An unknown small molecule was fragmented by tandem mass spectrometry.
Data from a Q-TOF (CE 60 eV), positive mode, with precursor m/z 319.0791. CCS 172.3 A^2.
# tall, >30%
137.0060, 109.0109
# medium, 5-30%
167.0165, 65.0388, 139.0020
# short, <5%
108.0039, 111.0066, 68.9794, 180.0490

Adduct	[M+H]+
Neutral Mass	318.0708
Precursor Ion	C12H19N2O4S2+
Fragments	167.0165 C8H7O2S+, 137.0060 C7H5OS+, 109.0109 C6H5S+
Formula	C12H18N2O4S2
Rdbe	5
Groups	amide, sulfonamide, thiophene
Smiles	C1Cc2sc(C(=O)NCCNS(=O)(=O)CC)cc2CO1
